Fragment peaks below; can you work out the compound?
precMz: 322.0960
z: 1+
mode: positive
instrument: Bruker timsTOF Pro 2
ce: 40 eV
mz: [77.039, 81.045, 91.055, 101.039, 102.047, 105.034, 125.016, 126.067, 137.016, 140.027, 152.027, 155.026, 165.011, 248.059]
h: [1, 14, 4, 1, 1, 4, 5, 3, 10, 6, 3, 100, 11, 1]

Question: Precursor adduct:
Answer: [M+H]+
Question: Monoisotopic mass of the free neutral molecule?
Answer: 321.0880
Question: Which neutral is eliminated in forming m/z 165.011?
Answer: C6H11N3O2
Question: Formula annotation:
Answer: C15H16ClN3O3
Question: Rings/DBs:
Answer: 9
Question: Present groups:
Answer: ester; amide; methoxy; benzene ring; pyrazole; aryl chloride
Question: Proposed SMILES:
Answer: COC(=O)CC(NC(=O)Cn1cccn1)c1ccccc1Cl
Question: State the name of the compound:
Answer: methyl 3-(2-chlorophenyl)-3-[2-(1H-pyrazol-1-yl)acetamido]propanoate
